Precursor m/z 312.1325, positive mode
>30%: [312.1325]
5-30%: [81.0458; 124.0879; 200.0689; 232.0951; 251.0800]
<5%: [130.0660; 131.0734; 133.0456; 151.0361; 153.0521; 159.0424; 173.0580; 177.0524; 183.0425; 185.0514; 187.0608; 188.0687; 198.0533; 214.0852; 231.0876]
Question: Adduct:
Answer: [M+H]+
Question: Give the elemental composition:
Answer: C15H16F3N3O
Question: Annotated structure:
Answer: FC(F)(F)c1ccc(C2CN(Cc3cc[nH]n3)CCO2)cc1
Question: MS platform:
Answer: Bruker timsTOF Pro 2
Question: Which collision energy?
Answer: 20/40/60 eV combined
Question: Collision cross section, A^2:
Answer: 172.7
